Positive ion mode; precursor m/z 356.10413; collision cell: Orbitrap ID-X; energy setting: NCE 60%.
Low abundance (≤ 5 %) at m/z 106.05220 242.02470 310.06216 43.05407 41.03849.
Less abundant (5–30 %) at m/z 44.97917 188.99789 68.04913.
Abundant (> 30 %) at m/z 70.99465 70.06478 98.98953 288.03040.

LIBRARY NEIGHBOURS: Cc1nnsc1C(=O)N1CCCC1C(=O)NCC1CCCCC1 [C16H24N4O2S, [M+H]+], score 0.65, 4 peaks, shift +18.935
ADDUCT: [M+H]+
FORMULA: C16H16F3N3OS
FRAGMENTS: 242.02470 C11H7F3NS+; 70.06478 C4H8N+; 68.04913 C4H6N+
DIAGNOSTIC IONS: 70.06478 = pyrrolinium (proline/pyrrolidine immonium)
GROUPS: amide; primary amine; benzene ring; pyrrolidine; thiazole; trifluoromethyl
SMILES: Cc1sc(-c2ccc(C(F)(F)F)cc2)nc1C(=O)N1CCC(N)C1
